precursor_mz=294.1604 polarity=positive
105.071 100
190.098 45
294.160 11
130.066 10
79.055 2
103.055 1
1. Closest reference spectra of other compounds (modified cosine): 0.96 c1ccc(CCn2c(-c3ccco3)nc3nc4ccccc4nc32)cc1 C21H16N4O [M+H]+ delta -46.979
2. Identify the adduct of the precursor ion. [M+H]+
3. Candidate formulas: C18H19N3O (+1.1 ppm), C8H20FN9S (-5.2 ppm), C13H19F4N3 (+5.5 ppm), C14H25ClFNO2 (-9.1 ppm), C11H24N3O4P (+9.1 ppm); 16 CHNOPSFCl formulas within 10 ppm
4. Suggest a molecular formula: C18H19N3O
5. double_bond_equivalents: 11
6. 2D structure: CC(NC(=O)NC(C)c1ccc(C#N)cc1)c1ccccc1
7. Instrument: Bruker timsTOF Pro 2
8. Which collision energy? 20 eV
9. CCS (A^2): 173.1
